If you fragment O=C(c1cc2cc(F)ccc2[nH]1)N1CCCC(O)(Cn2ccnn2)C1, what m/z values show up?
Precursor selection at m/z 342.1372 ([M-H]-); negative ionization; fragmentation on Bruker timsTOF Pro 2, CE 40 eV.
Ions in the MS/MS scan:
mz=68.026 y=21
mz=133.033 y=26
mz=134.041 y=86
mz=148.057 y=14
mz=243.095 y=12
mz=255.094 y=21
mz=259.089 y=100
mz=273.105 y=32
CCS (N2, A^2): 176.5
